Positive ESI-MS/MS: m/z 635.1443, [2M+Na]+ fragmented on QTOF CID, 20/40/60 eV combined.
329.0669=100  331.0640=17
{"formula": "C15H15ClN2O3"}
